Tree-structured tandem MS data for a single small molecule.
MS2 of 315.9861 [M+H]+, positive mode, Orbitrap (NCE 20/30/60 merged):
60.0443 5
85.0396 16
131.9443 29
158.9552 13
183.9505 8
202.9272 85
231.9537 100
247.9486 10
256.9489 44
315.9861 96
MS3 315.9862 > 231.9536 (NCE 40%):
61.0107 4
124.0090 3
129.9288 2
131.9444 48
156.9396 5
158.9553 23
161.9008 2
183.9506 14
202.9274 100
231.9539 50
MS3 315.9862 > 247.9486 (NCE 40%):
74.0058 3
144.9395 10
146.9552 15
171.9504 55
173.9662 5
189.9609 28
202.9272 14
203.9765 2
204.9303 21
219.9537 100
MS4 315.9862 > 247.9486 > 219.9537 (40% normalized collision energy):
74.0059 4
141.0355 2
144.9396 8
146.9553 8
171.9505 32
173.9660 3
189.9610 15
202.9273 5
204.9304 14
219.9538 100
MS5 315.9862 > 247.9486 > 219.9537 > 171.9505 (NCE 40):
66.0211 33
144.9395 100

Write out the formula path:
C9H11BrN5OS+ -(C3H4N2O)-> C6H7BrN3S+
Q: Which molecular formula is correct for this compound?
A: C9H10BrN5OS
Q: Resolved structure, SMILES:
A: o1c(C)nnc1CNc1nc(SC)ncc1Br
